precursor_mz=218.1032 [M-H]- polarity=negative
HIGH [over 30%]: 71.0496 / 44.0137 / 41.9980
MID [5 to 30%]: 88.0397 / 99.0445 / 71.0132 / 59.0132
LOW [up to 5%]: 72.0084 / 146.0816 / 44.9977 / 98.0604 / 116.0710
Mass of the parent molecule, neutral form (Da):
219.1107
Formula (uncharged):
C9H17NO5
Give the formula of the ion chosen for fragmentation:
C9H16NO5-
Peak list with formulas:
99.0445 C5H7O2-; 88.0397 C3H6NO2-; 71.0496 C4H7O-; 44.0137 CH2NO-; 41.9980 CNO-
Notable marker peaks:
59.0132 = acetate or sugar cross-ring ion, 41.9980 = cyanate
Q: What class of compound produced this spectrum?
Organic oxygen compounds > Organooxygen compounds > Alcohols and polyols
Which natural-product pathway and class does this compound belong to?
Amino acids and Peptides > Small peptides > Dipeptides
Propose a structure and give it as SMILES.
CC(C)(CO)C(O)C(=O)NCCC(=O)O
Name:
pantothenic acid
Taxa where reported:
Caenorhabditis elegans
MS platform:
Orbitrap ID-X
CE:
NCE 60
